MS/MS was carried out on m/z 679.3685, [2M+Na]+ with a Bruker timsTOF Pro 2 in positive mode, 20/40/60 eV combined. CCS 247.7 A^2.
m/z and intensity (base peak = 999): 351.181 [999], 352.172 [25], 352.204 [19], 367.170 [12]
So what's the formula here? C18H24N4O2.
